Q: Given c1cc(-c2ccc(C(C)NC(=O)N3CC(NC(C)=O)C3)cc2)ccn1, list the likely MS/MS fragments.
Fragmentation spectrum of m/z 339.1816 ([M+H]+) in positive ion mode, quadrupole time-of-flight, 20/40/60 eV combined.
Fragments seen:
strong (>30%): 225.1033 [C14H13N2O+] 182.0952 339.1822 [C19H23N4O2+] 155.0738 [C11H9N+]
medium (5-30%): 115.0871 [C5H11N2O+] 181.0769 [C12H9N2+]
weak (<5%): 210.0796 [C13H10N2O+] 167.0737 [C12H9N+]
Ion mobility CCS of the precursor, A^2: 194.0
